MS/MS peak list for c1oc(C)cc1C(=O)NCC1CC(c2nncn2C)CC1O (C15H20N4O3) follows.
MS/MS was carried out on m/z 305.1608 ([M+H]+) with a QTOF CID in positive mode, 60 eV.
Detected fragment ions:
<mz_array>77.0387 79.0542 81.0335 84.0555 94.0659 109.0290 110.0716 134.0719 146.0719 147.0791 160.0879 162.1037</mz_array>
<intensity_array>0.161 0.117 0.212 0.078 0.044 1.000 0.046 0.044 0.223 0.136 0.041 0.065</intensity_array>
